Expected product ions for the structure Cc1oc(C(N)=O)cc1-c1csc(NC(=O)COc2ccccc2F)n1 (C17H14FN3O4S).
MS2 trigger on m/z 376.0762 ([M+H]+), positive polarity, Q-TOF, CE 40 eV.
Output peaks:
m/z,rel_int,annotation
125.0405,148,C7H6FO+
178.0207,123,
179.0282,162,
191.0286,168,
193.0438,293,
219.0234,109,
223.0422,999,
236.0496,366,
Ion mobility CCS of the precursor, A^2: 191.1
